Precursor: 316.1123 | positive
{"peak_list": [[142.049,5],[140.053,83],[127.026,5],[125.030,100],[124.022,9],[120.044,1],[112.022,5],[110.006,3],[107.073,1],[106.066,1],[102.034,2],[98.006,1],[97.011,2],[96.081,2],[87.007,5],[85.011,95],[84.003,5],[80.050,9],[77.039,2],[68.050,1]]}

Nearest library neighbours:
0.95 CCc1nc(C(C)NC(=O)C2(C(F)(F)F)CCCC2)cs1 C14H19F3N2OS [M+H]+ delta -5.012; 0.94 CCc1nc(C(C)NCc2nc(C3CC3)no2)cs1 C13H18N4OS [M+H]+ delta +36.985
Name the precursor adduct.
[M+H]+
Formula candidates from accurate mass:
C13H18FN3O3S (-0.8 ppm), C11H20F2NO5P (+1.0 ppm), C16H17N3O2S (+2.8 ppm), C13H15F2N3O4 (+6.2 ppm); 49 CHNOPSFCl formulas within 10 ppm
Which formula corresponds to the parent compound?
C16H17N3O2S
Calculated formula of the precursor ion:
C16H18N3O2S+
Tentative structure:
CCc1nc(C(C)NC(=O)COc2ccccc2C#N)cs1
MS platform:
Bruker timsTOF Pro 2
Energy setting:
60 eV
Collision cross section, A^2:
170.3
